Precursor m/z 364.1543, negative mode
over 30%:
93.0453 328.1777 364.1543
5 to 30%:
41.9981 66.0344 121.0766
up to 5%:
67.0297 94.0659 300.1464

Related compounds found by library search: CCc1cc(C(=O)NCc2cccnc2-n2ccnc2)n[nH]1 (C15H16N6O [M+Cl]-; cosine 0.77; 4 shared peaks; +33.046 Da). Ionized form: [M+Cl]-. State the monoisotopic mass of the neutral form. 329.1852. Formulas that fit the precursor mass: C13H28FNO7 (-0.2 ppm), C17H23N5O2 (-0.8 ppm), C12H24ClN9 (+1.8 ppm), C12H23F4N5O (+3.1 ppm), C14H24FN5O3 (-4.3 ppm); 13 CHNOPSFCl formulas within 5 ppm. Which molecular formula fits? C17H23N5O2. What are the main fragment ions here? 328.1777 C17H22N5O2-, 300.1464 C15H18N5O2-, 121.0766 C7H9N2-, 93.0453 C5H5N2-, 67.0297 C3H3N2-, 66.0344 C4H4N-, 41.9981 CNO-. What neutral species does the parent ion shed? ClH (hydrogen chloride) to 328.1777. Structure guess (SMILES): O=C(NC1CC(Cn2cccn2)CC1O)c1[nH]ncc1C1CCC1. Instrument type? Orbitrap ID-X. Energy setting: merged NCE 15/20/60.
